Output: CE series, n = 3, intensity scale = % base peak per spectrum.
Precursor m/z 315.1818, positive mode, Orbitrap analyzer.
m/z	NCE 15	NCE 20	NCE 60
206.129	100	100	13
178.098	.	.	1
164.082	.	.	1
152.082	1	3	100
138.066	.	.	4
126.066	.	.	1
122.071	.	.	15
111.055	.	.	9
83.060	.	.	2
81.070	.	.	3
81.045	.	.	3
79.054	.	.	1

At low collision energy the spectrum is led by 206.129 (C11H16N3O+); at high energy, 152.082 (C7H10N3O+) takes over.
ADDUCT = [M+H]+
FRAGMENTS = 206.129 C11H16N3O+, 152.082 C7H10N3O+, 122.071 C6H8N3+
FORMULA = C17H22N4O2
SMILES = COc1nccnc1N1CCCC(COc2ccnc(C)c2)C1
NAME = 2-methoxy-3-(3-{[(2-methylpyridin-4-yl)oxy]methyl}piperidin-1-yl)pyrazine
